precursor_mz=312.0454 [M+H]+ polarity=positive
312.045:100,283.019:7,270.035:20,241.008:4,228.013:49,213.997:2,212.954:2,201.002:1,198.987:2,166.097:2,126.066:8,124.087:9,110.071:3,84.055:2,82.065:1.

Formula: C11H14BrN5O
Smiles: Cc1nc(CN2CC(Cn3cc(Br)cn3)C2)no1
Name: 3-({3-[(4-bromo-1H-pyrazol-1-yl)methyl]azetidin-1-yl}methyl)-5-methyl-1,2,4-oxadiazole
Instrument: Orbitrap ID-X
Collision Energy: NCE 20%
